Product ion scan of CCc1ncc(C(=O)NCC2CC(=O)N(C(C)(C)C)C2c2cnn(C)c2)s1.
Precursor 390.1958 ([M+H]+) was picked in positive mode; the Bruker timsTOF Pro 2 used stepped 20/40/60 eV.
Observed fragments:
above 30% of base peak: 178.099 / 234.161 | 5-30%: 112.022 / 121.077 / 133.077 / 135.092 / 140.017 / 149.072 / 161.072 / 166.099 / 222.161
CCS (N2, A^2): 197.0
